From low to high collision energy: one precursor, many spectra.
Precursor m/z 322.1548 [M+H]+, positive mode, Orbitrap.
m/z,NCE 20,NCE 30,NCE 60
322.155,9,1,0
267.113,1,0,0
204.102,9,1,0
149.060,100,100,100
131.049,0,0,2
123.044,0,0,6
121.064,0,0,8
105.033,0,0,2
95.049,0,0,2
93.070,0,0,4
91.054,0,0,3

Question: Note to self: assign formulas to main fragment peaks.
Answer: 149.060 C9H9O2+
Question: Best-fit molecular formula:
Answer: C19H19N3O2
Question: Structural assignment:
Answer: c1ccc2c(c1)ncn2C1CN(Cc2ccc3c(c2)OCCO3)C1
